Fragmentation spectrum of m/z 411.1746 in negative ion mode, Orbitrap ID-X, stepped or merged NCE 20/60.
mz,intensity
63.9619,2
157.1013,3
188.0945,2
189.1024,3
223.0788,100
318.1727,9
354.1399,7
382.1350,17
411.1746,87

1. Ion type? [M-H]-
2. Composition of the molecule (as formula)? C23H28N2O3S
3. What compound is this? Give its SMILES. CCN1C(=O)CCc2cc(NS(=O)(=O)c3ccc(C4CCCCC4)cc3)ccc21
4. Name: 4-CYCLOHEXYL-N-(1-ETHYL-2-OXO-1,2,3,4-TETRAHYDROQUINOLIN-6-YL)BENZENE-1-SULFONAMIDE
